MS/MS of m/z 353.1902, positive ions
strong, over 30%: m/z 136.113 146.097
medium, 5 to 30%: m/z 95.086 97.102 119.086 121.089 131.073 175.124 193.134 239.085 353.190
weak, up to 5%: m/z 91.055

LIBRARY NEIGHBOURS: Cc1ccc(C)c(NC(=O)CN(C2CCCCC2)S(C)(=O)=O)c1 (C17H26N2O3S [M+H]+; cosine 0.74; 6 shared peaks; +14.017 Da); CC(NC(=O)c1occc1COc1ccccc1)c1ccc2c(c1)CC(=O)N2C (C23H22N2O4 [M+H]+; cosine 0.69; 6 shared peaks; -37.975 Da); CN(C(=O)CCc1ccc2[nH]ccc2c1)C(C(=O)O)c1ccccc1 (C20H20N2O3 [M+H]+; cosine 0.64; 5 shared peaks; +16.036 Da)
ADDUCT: [M+H]+
FORMULA: C18H28N2O3S
SMILES: Cc1cc(C)c(NC(=O)CNS(=O)(=O)CC2CCCCC2)c(C)c1
INSTRUMENT: Bruker timsTOF Pro 2
COLLISION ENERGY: stepped 20/40/60 eV
CCS: 190.8
